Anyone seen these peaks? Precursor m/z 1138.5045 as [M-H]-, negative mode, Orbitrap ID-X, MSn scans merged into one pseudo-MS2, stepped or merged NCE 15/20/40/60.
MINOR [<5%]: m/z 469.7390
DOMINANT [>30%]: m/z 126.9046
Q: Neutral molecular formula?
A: C20H14I6N2O6
Q: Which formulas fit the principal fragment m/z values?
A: 126.9046 I-
Q: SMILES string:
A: O=C(CCCCC(=O)Nc1c(I)cc(I)c(C(=O)O)c1I)Nc1c(I)cc(I)c(C(=O)O)c1I
Q: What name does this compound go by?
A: Iodipamide
